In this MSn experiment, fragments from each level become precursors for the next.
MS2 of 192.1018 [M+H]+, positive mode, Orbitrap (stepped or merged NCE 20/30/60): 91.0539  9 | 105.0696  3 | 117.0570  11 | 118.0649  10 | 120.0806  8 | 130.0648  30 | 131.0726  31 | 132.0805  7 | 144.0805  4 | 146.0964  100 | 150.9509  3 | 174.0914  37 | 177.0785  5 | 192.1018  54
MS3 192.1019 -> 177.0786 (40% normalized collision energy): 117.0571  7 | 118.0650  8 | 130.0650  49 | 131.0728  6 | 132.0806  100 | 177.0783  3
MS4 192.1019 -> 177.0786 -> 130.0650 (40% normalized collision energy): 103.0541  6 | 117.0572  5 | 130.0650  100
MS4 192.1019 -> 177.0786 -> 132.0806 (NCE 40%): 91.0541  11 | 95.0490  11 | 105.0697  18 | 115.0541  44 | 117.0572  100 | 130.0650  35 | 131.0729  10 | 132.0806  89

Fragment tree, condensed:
C11H14NO2+ -(CH3)-> C10H11NO2+ -(CH3O2)-> C9H8N+
C11H14NO2+ -(CH3)-> C10H11NO2+ -(CHO2)-> C9H10N+
FORMULA: C11H13NO2
SMILES: CN1CC(C(=O)O)Cc2ccccc21
